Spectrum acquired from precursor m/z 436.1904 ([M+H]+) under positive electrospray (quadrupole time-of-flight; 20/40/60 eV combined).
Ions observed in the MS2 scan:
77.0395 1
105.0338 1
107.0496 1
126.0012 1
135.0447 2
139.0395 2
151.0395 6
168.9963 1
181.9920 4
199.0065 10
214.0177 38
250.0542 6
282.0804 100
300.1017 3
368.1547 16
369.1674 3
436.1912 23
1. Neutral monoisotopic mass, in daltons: 435.1828
2. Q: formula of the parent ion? C21H30N3O5S+
3. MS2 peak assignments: 282.0804 C13H16NO4S+, 214.0177 C8H8NO4S+, 199.0065 C8H7O4S+
4. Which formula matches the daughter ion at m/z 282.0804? C13H16NO4S+
5. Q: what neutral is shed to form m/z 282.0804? C8H14N2O
6. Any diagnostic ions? 135.0447 = methylenedioxybenzyl or methoxybenzoyl
7. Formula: C21H29N3O5S
8. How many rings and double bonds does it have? 9
9. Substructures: amide; methoxy; sulfonamide; benzene ring; piperazine
10. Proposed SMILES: O=C(c1ccc(OC)c(S(=O)(=O)NC2CCCC2)c1)N1CCN(C(=O)C2CC2)CC1
